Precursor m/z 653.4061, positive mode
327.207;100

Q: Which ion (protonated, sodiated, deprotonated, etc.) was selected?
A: [2M+H]+
Q: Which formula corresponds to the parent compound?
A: C20H26N2O2
Q: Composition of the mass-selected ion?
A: C40H53N4O4+
Q: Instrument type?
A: Bruker timsTOF Pro 2
Q: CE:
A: 20 eV
Q: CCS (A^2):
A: 261.3
